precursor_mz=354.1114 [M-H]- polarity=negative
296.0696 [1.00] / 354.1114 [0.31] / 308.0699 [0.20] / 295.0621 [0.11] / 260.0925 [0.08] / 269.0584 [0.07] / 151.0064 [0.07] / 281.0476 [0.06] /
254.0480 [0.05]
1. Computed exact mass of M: 355.1200
2. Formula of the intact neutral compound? C18H18ClN5O
3. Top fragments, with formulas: 308.0699 C16H11ClN5-, 296.0696 C15H11ClN5-
4. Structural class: Benzenoids > Benzene and substituted derivatives > Aniline and substituted anilines
5. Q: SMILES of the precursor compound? OCCCNc1cc(-c2ccnc(Nc3cccc(Cl)c3)n2)ccn1
6. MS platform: Orbitrap ID-X
7. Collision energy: 45% (normalized)
